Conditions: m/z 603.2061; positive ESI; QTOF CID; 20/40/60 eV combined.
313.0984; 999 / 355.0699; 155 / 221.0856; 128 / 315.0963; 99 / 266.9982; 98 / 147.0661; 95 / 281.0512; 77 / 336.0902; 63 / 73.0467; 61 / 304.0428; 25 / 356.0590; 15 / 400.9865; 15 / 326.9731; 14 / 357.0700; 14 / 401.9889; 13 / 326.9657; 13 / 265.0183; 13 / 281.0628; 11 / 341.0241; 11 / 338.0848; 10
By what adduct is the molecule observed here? [2M+Na]+
Proposed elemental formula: C15H18N2O2S
